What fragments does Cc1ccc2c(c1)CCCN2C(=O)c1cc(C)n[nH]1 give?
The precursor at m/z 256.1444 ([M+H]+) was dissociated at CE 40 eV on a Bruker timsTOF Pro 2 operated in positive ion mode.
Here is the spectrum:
>30%: m/z 109.040
5-30%: m/z 148.113, 120.081
<5%: m/z 147.103, 146.097
